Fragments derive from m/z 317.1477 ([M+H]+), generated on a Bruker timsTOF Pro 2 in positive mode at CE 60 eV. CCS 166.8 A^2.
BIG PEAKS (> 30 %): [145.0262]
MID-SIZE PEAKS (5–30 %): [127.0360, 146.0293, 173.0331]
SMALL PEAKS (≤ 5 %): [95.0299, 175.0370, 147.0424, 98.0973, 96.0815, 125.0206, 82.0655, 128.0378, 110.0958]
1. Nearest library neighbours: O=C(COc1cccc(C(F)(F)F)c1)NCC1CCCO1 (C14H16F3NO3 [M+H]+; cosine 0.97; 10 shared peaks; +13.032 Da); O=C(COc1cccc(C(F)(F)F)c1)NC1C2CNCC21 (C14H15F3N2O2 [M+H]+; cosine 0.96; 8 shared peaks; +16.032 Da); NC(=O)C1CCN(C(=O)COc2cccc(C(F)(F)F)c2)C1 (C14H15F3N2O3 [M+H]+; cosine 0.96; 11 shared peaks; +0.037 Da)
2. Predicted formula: C15H19F3N2O2
3. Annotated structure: CC1CC(N)CCN1C(=O)COc1cccc(C(F)(F)F)c1
